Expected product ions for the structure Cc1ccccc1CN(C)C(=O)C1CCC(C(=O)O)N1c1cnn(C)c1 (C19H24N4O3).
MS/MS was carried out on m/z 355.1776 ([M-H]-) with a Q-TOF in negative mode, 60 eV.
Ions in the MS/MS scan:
72.045:3[C3H6NO-] 80.039:26[C4H4N2-] 81.047:2[C4H5N2-] 92.026:6[C4H2N3-] 93.045:3[C5H5N2-] 95.061:11 106.042:30[C5H4N3-] 107.049:100 122.074:22[C6H8N3-] 148.053:2[C7H6N3O-]
